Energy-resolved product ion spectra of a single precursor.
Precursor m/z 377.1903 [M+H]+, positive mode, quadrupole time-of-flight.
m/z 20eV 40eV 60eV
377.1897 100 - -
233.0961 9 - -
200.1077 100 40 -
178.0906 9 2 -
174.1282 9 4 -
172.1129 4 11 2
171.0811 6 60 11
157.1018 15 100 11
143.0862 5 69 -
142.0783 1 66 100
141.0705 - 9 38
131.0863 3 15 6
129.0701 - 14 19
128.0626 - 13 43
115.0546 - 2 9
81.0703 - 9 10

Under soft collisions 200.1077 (C13H14NO+) leads; under hard collisions 142.0783 (C11H10+) leads.
Q: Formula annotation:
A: C20H28N2O3S
Q: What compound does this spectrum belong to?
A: N-(4-methanesulfonylcyclohexyl)-4-(3-methylphenyl)-1,2,3,6-tetrahydropyridine-1-carboxamide
Q: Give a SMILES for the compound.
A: Cc1cccc(C2=CCN(C(=O)NC3CCC(S(C)(=O)=O)CC3)CC2)c1
